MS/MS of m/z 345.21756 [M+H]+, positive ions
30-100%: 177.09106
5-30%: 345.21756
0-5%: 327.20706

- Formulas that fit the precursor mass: C20H28N2O3 (+0.8 ppm), C15H31F3N2OS (-1.8 ppm), C19H33ClO3 (-4.5 ppm); 16 CHNOPSFCl formulas within 5 ppm
- Neutral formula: C20H28N2O3
- Annotate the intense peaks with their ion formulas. 177.09106 C11H13O2+
- Report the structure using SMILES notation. CC(C)COc1cccc(C(=O)N2CCCCC2C2CNC(=O)C2)c1
- MS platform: Orbitrap ID-X
- Energy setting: NCE 20%
